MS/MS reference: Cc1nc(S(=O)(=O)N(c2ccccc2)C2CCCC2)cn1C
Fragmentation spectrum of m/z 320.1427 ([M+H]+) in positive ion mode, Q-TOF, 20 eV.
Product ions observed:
97.077 | 110; 132.082 | 47; 159.023 | 110; 161.121 | 380; 252.081 | 1000; 320.143 | 183
